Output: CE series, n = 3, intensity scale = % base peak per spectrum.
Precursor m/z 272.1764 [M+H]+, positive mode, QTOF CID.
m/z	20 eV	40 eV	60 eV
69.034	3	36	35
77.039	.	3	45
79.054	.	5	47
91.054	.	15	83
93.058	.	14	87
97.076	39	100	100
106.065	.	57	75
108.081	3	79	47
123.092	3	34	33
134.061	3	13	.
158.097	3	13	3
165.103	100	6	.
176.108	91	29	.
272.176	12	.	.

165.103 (C9H13N2O+) is most intense at low collision energy but is overtaken by 97.076 (C5H9N2+) at high collision energy.
Fragments: 176.108 C11H14NO+; 165.103 C9H13N2O+; 158.097 C11H12N+; 134.061 C8H8NO+; 123.092 C7H11N2+; 108.081 C7H10N+; 106.065 C7H8N+; 97.076 C5H9N2+
Formula: C16H21N3O
Smiles: CC(CC(=O)Nc1ccc(C)cc1)n1nc(C)cc1C
